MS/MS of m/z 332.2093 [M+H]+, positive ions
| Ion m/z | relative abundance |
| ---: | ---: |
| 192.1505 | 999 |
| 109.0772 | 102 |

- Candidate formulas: C11H27F2N5O4 (-3.3 ppm), C17H25N5O2 (+3.6 ppm), C12H25F4N5O (+7.5 ppm); 16 CHNOPSFCl formulas within 10 ppm
- Which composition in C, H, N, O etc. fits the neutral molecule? C17H25N5O2
- Can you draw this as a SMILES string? CCn1nccc1CN1CCCCC1c1nnc(C2CCCO2)o1
- What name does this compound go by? 1-[(1-ethyl-1H-pyrazol-5-yl)methyl]-2-{5-[(2R)-oxolan-2-yl]-1,3,4-oxadiazol-2-yl}piperidine
- MS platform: Bruker timsTOF Pro 2
- Energy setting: 20 eV
- Collision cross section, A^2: 173.7
